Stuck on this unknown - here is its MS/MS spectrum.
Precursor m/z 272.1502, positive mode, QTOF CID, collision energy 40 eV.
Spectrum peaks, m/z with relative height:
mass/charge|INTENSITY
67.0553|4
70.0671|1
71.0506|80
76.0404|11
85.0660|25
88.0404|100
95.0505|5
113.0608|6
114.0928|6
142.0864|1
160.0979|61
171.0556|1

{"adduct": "[M+H]+", "formula": "C13H21NO5", "smiles": "O=C(O)CN(C(=O)CC1CCCO1)C1CCOCC1"}
